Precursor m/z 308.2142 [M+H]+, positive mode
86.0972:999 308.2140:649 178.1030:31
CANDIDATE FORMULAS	C19H30ClN (+0.8 ppm), C15H31FNO2P (-2.3 ppm), C16H31ClFNO (-2.9 ppm), C17H26FN3O (+3.0 ppm), C12H29N5O2S (+8.9 ppm); 11 CHNOPSFCl formulas within 10 ppm
FORMULA	C17H26FN3O
FRAGMENTS	178.1030 C11H13FN+; 86.0972 C5H12N+
SMILES	CCN(CC)CC(=O)NC1CCN(c2cccc(F)c2)CC1
NAME	2-(diethylamino)-N-[1-(3-fluorophenyl)piperidin-4-yl]acetamide
INSTRUMENT	Bruker timsTOF Pro 2
COLLISION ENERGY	stepped 20/40/60 eV
CCS	181.0
